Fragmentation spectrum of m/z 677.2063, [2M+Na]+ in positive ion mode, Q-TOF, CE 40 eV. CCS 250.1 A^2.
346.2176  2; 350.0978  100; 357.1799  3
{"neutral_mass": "327.1082", "formula": "C16H16F3NO3", "precursor_ion": "C32H32F6N2NaO6+", "rdbe": "8"}
